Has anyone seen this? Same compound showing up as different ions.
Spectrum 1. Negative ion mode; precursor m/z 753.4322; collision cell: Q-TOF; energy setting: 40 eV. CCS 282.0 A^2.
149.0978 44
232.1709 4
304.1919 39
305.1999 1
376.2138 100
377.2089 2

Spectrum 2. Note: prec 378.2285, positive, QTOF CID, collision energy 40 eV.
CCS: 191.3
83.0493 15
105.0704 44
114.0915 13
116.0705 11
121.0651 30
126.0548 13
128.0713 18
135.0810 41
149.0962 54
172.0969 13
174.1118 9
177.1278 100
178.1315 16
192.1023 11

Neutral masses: 377.2197 from 753.4322 as [2M-H]-, 377.2212 from 378.2285 as [M+H]+.
1. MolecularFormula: C21H31NO5
2. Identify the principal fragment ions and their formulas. from the [2M-H]- precursor, 376.2138 C21H30NO5-; 304.1919 C18H26NO3-; 232.1709 C15H22NO-; 149.0978 C10H13O-
3. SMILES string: Cc1ccc(C(C)C)c(OC(C)C(=O)N(CCC(=O)O)C2CCOCC2)c1
